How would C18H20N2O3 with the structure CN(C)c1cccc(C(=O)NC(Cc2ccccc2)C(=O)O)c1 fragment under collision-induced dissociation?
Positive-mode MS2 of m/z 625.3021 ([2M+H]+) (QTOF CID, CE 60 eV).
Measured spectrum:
79.0535 0.25 <C6H7+> / 120.0826 0.47 <C8H10N+> / 148.0760 1.00 <C9H10NO+> / 313.1531 0.28 <C18H21N2O3+>
Ion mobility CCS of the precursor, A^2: 242.0
